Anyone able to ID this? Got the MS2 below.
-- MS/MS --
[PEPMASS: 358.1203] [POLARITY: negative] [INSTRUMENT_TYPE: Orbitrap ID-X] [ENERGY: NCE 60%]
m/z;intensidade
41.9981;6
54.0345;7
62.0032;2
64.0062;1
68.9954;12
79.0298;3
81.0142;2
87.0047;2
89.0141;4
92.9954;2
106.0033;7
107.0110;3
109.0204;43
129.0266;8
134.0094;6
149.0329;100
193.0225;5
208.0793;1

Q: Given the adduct [M-H]-, what is the neutral mass? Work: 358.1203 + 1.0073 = 359.1276 Da.
43 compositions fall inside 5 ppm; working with C16H20F3N3OS (-1.0 ppm; RDBE 7).
Main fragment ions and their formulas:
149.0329 C5H4F3N2-, loss of C11H15NOS
129.0266 C5H3F2N2-, loss of C11H16FNOS
109.0204 C5H2FN2-, loss of C11H17F2NOS
89.0141 C5HN2-, loss of C11H18F3NOS
68.9954 CF3-, loss of C15H19N3OS
41.9981 CNO-, loss of C15H19F3N2S; cyanate
Fragment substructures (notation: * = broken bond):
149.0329 *c1cn(C)nc1C(F)(F)F
68.9954 *C(F)(F)F
Compound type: Pyrazoles
Hit: Penthiopyrad, C16H20F3N3OS, C(C)(C)CC(C)c1sccc1NC(=O)c1cn(C)nc1C(F)(F)F
